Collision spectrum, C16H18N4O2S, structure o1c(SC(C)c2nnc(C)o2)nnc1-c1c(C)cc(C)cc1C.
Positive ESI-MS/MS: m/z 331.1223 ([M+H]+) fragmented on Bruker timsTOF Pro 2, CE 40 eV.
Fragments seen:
peakList = {111.056: (100.0, "C5H7N2O+"), 112.063: (84.1, "C5H8N2O+"), 145.089: 38.9, 147.081: 22.5, 146.095: 19.5, 130.065: 13.8, 144.081: 12.5, 83.024: (9.0, "C3H3N2O+"), 85.040: (8.1, "C3H5N2O+"), 117.070: (7.6, "C9H9+"), 119.086: (6.8, "C9H11+"), 100.051: 6.4, 74.006: 4.9, 83.060: (4.6, "C4H7N2+"), 102.001: 4.6, 221.075: (4.1, "C11H13N2OS+")}
CCS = 180.7
